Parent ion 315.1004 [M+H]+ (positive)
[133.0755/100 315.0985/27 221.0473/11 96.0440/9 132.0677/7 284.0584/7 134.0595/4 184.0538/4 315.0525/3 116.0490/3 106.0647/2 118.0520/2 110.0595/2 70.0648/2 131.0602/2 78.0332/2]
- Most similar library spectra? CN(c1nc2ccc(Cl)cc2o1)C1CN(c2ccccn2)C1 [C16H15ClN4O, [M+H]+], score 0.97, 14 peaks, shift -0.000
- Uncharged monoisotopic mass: 314.0936
- Formula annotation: C13H18N2O5S
- Deduce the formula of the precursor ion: C13H19N2O5S+
- Structure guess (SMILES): Cc1cc(=O)c(OCC(=O)NCC2CCS(=O)(=O)C2)c[nH]1
- Instrument: Orbitrap ID-X
- CE: merged NCE 20/30/60
